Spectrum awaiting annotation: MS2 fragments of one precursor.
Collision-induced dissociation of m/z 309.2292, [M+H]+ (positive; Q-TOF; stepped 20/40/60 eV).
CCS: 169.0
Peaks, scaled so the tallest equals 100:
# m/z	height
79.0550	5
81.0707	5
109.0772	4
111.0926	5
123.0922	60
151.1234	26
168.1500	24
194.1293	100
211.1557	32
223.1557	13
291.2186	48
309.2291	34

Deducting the [M+H]+ adduct from the precursor gives 309.2292 - 1.0073 = 308.2219 Da.
10 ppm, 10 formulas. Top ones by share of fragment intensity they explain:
C16H28N4O2 +2.3 ppm, 99%
C11H29ClN8 +5.0 ppm, 35%
C15H32O6 +6.6 ppm, 19%
C9H25FN10O +7.3 ppm, 72%
We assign C16H28N4O2, which fits the MS/MS peaks best (+2.3 ppm; RDBE = 5).
Product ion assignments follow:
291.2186 C16H27N4O+, loss of water (H2O)
211.1557 C10H19N4O+, loss of C6H10O
194.1293 C10H16N3O+, loss of C6H13NO
151.1234 C9H15N2+, loss of C7H14N2O2
123.0922 C7H11N2+, loss of C9H18N2O2
Final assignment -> 3-[2-(1-hydroxycyclobutyl)ethyl]-1-[3-(1,3,5-trimethyl-1H-pyrazol-4-yl)propyl]urea, C16H28N4O2, Cc1nn(C)c(C)c1CCCNC(=O)NCCC1(O)CCC1
